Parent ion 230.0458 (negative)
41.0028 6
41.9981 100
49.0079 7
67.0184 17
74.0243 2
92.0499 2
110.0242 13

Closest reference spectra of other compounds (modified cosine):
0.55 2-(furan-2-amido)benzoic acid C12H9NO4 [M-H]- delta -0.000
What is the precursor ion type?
[M-H]-
What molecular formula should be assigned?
C12H9NO4
Formula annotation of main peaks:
110.0242 C5H4NO2-; 67.0184 C4H3O-; 49.0079 C4H-; 41.9981 CNO-
Translate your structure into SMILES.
O=C(O)c1cccc(NC(=O)c2ccco2)c1
Name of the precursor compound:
3-(furan-2-amido)benzoic acid
Instrument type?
Orbitrap ID-X
CE:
60% (normalized)
